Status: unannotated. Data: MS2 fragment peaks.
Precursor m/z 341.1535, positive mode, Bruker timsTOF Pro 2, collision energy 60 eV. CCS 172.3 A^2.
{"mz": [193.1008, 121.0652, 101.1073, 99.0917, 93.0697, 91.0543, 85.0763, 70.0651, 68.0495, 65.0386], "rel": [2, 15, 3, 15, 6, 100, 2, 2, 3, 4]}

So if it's [M+H]+, the molecule itself is 341.1535 - 1.0073 = 340.1462 Da.
10 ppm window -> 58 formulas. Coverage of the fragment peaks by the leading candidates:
C14H18F2N6O2 +0.9 ppm, 100%
C16H24N2O4S +1.6 ppm, 100%
C19H21ClN4 +2.2 ppm, 100%
C17H20N6S -2.3 ppm, 100%
C11H19F3N6O3 -2.5 ppm, 100%
While C16H24N2O4S and C19H21ClN4 explain an equal share of the peaks, the assignment goes to C16H24N2O4S (+1.6 ppm, RDBE 6).
Fragment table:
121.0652 C8H9O+, loss of C8H16N2O3S
99.0917 C5H11N2+, loss of C11H14O4S
93.0697 C7H9+, loss of C9H16N2O4S
91.0543 C7H7+, loss of C9H18N2O4S; benzyl/tropylium
65.0386 C5H5+, loss of C11H20N2O4S
Matched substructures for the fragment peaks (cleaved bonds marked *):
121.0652 *Cc1ccccc1OC
99.0917 *N1CCCN(*)CC1
93.0697 *Cc1ccccc1*
91.0543 *Cc1ccccc1*
Structure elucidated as CCS(=O)(=O)N1CCCN(C(=O)Cc2ccccc2OC)CC1; its formula is C16H24N2O4S.
